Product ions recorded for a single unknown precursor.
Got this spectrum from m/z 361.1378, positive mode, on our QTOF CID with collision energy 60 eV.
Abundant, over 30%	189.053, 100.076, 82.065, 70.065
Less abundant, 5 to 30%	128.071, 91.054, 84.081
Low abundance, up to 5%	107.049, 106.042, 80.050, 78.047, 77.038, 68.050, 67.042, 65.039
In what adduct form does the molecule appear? [M+H]+. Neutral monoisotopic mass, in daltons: 360.1297. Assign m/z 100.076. C5H10NO+. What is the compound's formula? C16H19F3N2O4. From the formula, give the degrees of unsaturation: 7. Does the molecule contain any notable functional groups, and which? carboxylic acid; amide; tertiary amine; benzene ring; pyrrolidine; trifluoromethyl. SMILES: c1ccc(OCC(F)(F)F)cc1CNC(=O)CN1CCCC1C(=O)O.
